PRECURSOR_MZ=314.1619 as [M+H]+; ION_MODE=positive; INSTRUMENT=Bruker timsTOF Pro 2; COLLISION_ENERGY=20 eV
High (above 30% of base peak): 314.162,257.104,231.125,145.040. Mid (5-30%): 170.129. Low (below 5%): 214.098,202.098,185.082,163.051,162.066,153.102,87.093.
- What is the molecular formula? C16H19N5O2
- Predicted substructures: amide; urea; benzene ring; pyrrolidine; imidazole
- What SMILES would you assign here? O=C(NC1CC1)NC1CCN(C(=O)c2cccc3[nH]cnc23)C1
